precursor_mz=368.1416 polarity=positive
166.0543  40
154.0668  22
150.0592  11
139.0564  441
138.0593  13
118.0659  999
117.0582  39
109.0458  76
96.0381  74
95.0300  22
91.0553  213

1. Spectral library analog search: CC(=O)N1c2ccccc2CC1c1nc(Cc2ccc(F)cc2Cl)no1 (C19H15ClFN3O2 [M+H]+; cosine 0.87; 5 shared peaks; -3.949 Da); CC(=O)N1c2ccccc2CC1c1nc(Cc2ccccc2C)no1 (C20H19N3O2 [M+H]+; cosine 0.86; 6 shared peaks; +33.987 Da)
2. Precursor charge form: [M+H]+
3. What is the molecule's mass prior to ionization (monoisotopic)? 367.1332
4. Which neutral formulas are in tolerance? C20H18FN3O3 (+3.0 ppm), C16H24ClF2NO4 (-5.1 ppm), C10H24F2N3O7P (+6.3 ppm), C17H19F6NO (-7.5 ppm); 90 CHNOPSFCl formulas within 10 ppm
5. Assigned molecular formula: C20H18FN3O3
6. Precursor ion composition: C20H19FN3O3+
7. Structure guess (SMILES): C1c2ccccc2N(C(C)=O)C1c1nc(Cc2ccc(OC)cc2F)no1
8. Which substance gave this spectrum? 1-[(2S)-2-{3-[(2-fluoro-4-methoxyphenyl)methyl]-1,2,4-oxadiazol-5-yl}-2,3-dihydro-1H-indol-1-yl]ethan-1-one
9. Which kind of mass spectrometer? Bruker timsTOF Pro 2
10. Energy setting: 60 eV
11. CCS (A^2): 183.9
